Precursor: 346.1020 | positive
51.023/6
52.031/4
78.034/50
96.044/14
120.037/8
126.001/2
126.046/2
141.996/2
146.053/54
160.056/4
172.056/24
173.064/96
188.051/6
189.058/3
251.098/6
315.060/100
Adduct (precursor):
[M+H]+
Candidate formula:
C17H16FN3O2S
Which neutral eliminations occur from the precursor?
CH5N (methylamine) to 315.060
Compound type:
Pyrroles / Substituted pyrroles
SMILES:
c1ccc(-c2cc(CNC)cn2S(=O)(=O)c2cccnc2)c(F)c1
Exam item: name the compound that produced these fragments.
Vonoprazan
Which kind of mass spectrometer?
Orbitrap ID-X, MSn scans merged into one pseudo-MS2
Collision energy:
stepped or merged NCE 15/20/40/60
